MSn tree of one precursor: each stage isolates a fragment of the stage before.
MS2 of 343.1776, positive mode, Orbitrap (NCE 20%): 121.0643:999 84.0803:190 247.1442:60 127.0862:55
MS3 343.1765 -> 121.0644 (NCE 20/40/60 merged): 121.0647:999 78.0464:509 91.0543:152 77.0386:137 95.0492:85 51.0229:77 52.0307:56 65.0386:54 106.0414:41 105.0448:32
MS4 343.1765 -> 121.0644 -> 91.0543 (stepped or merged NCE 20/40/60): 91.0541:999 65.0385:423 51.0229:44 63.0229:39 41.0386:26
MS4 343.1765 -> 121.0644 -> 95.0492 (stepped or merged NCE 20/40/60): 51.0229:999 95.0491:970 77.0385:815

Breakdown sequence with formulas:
C18H23N4O3+ -(C10H14N4O2)-> C8H9O+ -(CH2O)-> C7H7+
C18H23N4O3+ -(C10H14N4O2)-> C8H9O+ -(C2H2)-> C6H7O+
1. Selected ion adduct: [M+H]+
2. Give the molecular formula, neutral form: C18H22N4O3
3. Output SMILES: COc1ccc(CNC(=O)N2CCCC(Oc3cnccn3)C2)cc1
